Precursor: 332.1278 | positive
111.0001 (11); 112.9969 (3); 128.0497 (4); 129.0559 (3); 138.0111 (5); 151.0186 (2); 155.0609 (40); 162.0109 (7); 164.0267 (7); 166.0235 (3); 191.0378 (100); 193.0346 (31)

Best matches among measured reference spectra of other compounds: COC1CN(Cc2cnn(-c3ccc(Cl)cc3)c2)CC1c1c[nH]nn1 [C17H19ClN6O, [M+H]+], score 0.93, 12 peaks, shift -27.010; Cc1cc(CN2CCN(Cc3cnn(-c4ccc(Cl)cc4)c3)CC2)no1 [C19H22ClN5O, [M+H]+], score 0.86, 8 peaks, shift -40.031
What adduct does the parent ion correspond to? [M+H]+
Based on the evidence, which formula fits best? C16H18ClN5O
Which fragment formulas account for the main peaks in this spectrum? 191.0378 C10H8ClN2+, 155.0609 C10H7N2+, 111.0001 C6H4Cl+
2D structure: CCCCc1nnc(NCc2cnn(-c3ccc(Cl)cc3)c2)o1
Instrument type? Bruker timsTOF Pro 2
Collision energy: 20/40/60 eV combined
Collision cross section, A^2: 187.7
